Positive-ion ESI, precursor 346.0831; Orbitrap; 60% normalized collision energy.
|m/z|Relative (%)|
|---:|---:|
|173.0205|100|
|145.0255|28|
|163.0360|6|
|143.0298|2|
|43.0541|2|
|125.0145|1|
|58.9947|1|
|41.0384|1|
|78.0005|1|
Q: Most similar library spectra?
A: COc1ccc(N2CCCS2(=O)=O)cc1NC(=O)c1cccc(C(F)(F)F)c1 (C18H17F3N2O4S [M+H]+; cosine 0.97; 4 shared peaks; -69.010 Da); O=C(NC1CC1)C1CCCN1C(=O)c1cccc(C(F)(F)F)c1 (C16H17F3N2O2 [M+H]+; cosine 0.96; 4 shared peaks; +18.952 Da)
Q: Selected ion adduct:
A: [M+H]+
Q: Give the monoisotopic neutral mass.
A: 345.0759
Q: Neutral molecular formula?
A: C14H14F3N3O2S
Q: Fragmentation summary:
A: 173.0205 C8H4F3O+, 145.0255 C7H4F3+
Q: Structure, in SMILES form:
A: CCCSc1nnc(CNC(=O)c2cccc(C(F)(F)F)c2)o1
